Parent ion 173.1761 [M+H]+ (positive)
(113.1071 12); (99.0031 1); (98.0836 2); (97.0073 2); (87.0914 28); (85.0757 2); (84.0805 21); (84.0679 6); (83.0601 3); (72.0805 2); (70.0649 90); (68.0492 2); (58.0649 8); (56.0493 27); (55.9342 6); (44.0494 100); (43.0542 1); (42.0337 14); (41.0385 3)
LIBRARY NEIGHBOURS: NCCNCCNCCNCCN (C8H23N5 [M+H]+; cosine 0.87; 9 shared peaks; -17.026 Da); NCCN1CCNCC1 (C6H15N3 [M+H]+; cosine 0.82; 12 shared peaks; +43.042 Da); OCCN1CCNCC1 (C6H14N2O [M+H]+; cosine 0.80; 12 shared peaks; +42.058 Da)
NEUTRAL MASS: 172.1688
FORMULA: C8H20N4
PRECURSOR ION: C8H21N4+
RDBE: 1
CLASS: Organic nitrogen compounds > Organonitrogen compounds > Amines
NAME: Cyclen
SMILES: N1CCNCCNCCNCC1
INSTRUMENT: Orbitrap ID-X
COLLISION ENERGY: NCE 60%
